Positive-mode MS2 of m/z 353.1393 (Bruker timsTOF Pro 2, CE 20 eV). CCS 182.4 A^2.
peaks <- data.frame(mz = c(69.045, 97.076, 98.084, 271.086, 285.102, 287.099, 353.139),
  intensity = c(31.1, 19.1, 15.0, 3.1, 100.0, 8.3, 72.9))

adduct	[M+H]+
formula	C14H20N6O3S
smiles	CN1CCN(S(=O)(=O)c2cc(C(N)=O)n(C)c2)CC1c1ncc[nH]1
